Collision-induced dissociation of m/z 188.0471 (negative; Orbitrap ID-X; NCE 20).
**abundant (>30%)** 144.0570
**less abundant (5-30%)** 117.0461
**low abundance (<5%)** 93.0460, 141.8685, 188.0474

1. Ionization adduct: [M-H]-
2. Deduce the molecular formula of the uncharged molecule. C9H7N3O2
3. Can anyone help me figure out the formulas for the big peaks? 144.0570 C8H6N3-
4. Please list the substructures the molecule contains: carboxylic acid, pyridine, pyrazole
5. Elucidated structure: O=C(O)c1cnn(-c2ccncc2)c1
